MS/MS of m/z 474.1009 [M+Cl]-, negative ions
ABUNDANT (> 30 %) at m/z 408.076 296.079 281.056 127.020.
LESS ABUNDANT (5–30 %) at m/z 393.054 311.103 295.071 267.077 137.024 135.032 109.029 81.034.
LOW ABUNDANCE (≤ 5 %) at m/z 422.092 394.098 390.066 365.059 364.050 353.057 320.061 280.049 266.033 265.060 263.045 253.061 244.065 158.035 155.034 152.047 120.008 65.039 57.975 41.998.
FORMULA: C21H21N5O4S
SMILES: CCc1nnc2sc(-c3ccc(NC(=O)c4cc(OC)c(OC)c(OC)c4)cc3)nn12
INSTRUMENT: Orbitrap ID-X
COLLISION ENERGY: 60% (normalized)
